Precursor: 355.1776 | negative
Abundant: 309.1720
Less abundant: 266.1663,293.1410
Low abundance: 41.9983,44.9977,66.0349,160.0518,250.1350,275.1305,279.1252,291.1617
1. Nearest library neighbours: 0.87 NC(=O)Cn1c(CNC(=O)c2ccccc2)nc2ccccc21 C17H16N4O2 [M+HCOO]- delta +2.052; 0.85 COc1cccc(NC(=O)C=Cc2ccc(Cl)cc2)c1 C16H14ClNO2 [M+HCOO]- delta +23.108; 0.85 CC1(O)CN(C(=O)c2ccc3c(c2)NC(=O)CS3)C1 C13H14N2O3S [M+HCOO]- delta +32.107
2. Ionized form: [M+HCOO]-
3. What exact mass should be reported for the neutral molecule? 310.1794
4. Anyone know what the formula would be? C18H22N4O
5. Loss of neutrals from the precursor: CH2O2 (formic acid from the adduct) to 309.1720
6. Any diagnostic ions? 41.9983 = cyanate
7. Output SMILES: CC(C)(C)c1cc(Nc2ccc(C(N)=O)cc2)nc(C2CC2)n1
8. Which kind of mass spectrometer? Orbitrap ID-X, MSn scans merged into one pseudo-MS2
9. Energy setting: merged NCE 15/20/40/60
